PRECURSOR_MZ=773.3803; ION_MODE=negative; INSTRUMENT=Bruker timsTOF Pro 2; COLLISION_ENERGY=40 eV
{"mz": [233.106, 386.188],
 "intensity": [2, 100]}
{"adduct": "[2M-H]-", "formula": "C24H25N3O2", "fragments": "386.188 C24H24N3O2-"}
